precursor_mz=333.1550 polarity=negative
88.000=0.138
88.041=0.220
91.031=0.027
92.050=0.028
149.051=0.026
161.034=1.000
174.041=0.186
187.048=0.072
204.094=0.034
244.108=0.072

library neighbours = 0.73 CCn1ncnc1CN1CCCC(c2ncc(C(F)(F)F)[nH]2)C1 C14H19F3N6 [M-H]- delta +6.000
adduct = [M-H]-
formula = C14H21F3N4O2
fragments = 204.094 C11H11FN3-; 187.048 C8H6F3N2-; 174.041 C7H5F3N2-; 161.034 C6H4F3N2-; 88.041 C3H6NO2-
smiles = CN(C)C(=O)OCCN1CCC(c2nc(C(F)(F)F)c[nH]2)CC1
instrument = Bruker timsTOF Pro 2
collision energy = 60 eV
ccs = 178.8
